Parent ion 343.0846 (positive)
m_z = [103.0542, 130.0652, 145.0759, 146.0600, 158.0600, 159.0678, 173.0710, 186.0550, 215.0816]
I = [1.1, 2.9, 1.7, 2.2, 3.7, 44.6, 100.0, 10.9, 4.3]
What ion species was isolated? [M+H]+
Possible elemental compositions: C11H20ClF4O3P (-0.4 ppm), C18H15ClN2O3 (+0.6 ppm), C16H17ClF2N2S (+1.2 ppm), C13H18ClF3N2OS (-2.1 ppm), C14H19ClF3O2P (+2.9 ppm); 52 CHNOPSFCl formulas within 5 ppm
What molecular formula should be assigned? C18H15ClN2O3
Identify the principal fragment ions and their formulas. 215.0816 C12H11N2O2+; 186.0550 C11H8NO2+; 173.0710 C10H9N2O+; 158.0600 C10H8NO+
Structure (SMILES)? O=C(COc1ccc(Cl)cc1)NCc1cncc(-c2ccco2)c1
Instrument: Orbitrap ID-X
Energy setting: NCE 60
